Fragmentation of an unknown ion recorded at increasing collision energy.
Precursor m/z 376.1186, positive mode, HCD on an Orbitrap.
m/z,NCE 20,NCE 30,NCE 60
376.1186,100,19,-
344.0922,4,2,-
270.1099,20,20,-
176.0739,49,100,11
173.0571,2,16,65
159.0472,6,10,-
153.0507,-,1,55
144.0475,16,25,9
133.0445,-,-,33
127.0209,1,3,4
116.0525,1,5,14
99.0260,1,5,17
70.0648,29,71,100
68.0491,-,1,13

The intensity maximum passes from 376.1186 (C17H21F3NO3S+) at low energy to 70.0648 (C4H8N+) at high energy.
What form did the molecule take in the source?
[M+H]+
Which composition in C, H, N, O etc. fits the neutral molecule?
C17H20F3NO3S
Structure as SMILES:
COC(=O)CSC1CCN(C(=O)CCc2ccc(C(F)(F)F)cc2)C1
